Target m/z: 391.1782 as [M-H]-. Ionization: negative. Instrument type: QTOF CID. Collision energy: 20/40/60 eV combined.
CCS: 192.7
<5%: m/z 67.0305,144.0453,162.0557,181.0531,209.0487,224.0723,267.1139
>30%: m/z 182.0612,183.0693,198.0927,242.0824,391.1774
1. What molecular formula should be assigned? C22H24N4O3
2. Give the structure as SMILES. COc1cccc(Nc2ccccc2C(=O)N2CCOC(Cn3cccn3)C2)c1
